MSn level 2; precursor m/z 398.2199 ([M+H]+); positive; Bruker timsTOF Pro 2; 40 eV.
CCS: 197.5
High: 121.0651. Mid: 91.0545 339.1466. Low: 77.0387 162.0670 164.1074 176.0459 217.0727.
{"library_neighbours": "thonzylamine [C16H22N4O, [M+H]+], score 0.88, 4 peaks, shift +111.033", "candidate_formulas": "C21H27N5O3 (+3.1 ppm), C15H29F6N3O2 (-9.5 ppm), C17H36ClN3O3S (-10.0 ppm); 56 CHNOPSFCl formulas within 10 ppm", "formula": "C21H27N5O3", "smiles": "COc1cccc(CN(CCN(C)C)C(=O)c2cnc3c(cnn3C)c2OC)c1"}
